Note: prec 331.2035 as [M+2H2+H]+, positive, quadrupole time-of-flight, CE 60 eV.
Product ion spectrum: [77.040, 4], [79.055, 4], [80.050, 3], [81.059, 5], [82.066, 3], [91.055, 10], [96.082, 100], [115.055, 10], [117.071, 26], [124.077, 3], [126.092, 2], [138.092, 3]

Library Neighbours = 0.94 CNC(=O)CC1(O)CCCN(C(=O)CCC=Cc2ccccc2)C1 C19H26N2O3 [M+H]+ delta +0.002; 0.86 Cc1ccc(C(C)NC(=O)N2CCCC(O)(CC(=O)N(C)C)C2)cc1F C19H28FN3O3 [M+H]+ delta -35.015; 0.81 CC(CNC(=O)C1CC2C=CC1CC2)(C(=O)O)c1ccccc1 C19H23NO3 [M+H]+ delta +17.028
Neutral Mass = 326.1664
Formula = C16H26N2O3S
Fragments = 117.071 C9H9+, 115.055 C9H7+, 96.082 C6H10N+, 91.055 C7H7+, 81.059 C5H7N+
Diagnostic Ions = 77.040 = phenyl
Smiles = Cc1ccccc1C(C)(C)CNC(=O)CCS(=O)(=O)N(C)C
